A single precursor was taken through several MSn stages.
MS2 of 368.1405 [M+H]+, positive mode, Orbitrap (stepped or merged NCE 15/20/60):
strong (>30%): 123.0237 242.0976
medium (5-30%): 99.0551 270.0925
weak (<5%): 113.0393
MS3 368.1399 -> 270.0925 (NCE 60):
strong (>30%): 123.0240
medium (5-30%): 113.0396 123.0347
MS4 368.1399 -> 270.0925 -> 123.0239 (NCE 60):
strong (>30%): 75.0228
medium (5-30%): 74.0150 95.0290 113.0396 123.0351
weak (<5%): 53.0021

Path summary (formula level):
C20H19FN3O3+ -(C4H6N2O)-> C16H13FNO2+ -(C9H9NO)-> C7H4FO+
Q: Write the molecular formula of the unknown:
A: C20H18FN3O3
Q: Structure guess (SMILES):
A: Cc1cc(NC(=O)C(Cc2ccccc2)NC(=O)c2ccc(F)cc2)no1
